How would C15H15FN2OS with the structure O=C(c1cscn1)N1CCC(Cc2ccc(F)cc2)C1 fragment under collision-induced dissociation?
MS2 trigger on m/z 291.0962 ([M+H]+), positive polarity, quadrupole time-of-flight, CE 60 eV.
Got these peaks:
m/z 83.991, intensità 41 / m/z 109.046, intensità 11 / m/z 111.986, intensità 100.
CCS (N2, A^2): 161.5
